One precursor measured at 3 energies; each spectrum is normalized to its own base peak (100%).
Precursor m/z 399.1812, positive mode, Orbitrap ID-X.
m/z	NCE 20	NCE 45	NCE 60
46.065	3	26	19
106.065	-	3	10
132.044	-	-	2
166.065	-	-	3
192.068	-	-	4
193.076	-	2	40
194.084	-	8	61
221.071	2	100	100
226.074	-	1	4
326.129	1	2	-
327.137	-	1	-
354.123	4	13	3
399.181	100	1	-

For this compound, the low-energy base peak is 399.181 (C24H23N4O2+) and the high-energy base peak is 221.071 (C14H9N2O+).
- Precursor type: [M+H]+
- Annotated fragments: 354.123 C22H16N3O2+, 221.071 C14H9N2O+, 194.084 C13H10N2+, 193.076 C13H9N2+, 106.065 C7H8N+, 46.065 C2H8N+
- Assigned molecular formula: C24H22N4O2
- What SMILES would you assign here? CN(C)C(=O)Cc1ccc(NC(=O)c2ccc(-n3cnc4ccccc43)cc2)cc1
- What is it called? 4-(1H-1,3-benzodiazol-1-yl)-N-{4-[(dimethylcarbamoyl)methyl]phenyl}benzamide
